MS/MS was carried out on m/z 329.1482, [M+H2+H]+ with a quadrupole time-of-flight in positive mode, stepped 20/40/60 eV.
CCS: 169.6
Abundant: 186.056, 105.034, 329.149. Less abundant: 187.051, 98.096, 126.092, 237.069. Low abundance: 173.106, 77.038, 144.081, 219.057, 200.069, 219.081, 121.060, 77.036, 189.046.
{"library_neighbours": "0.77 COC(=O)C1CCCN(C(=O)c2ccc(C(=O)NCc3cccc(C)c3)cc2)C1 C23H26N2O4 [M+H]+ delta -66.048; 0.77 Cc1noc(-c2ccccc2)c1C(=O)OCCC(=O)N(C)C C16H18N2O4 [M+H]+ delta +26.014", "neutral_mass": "326.1242", "candidate_formulas": "C8H20Cl2N10 (+1.0 ppm), C16H17F3N2O2 (+3.3 ppm), C15H28Cl2OS (+4.5 ppm), C9H20FN6O4P (-4.6 ppm), C12H24Cl2N4O2 (-7.2 ppm); 54 CHNOPSFCl formulas within 10 ppm", "formula": "C16H17F3N2O2", "diagnostic_ions": "77.038 = phenyl", "smiles": "N#CCCN(CCC(F)(F)F)C(=O)C1CCOc2ccccc21", "name": "N-(2-cyanoethyl)-N-(3,3,3-trifluoropropyl)-3,4-dihydro-2H-1-benzopyran-4-carboxamide"}
